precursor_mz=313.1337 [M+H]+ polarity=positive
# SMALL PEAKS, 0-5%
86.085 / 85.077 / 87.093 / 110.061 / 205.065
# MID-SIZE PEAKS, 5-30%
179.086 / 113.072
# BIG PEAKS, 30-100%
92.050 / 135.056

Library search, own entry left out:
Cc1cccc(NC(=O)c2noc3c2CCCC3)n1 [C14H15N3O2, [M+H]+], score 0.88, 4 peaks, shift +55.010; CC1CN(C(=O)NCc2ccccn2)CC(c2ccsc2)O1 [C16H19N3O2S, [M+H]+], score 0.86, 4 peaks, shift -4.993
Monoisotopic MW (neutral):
312.1256
Formulas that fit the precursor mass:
C13H20N4O3S (+2.6 ppm), C9H19F2N6O2P (-3.5 ppm), C10H24N4O3S2 (-8.2 ppm), C13H17FN4O4 (+9.7 ppm); 40 CHNOPSFCl formulas within 10 ppm
MolecularFormula:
C13H20N4O3S
Annotate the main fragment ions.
179.086 C6H15N2O2S+; 135.056 C7H7N2O+; 113.072 C5H9N2O+; 92.050 C6H6N+; 86.085 C4H10N2+; 85.077 C4H9N2+
Q: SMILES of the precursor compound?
CCS(=O)(=O)N1CCN(C(=O)NCc2ccccn2)CC1
Which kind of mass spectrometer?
Bruker timsTOF Pro 2
Which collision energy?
40 eV
Collision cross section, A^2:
161.4
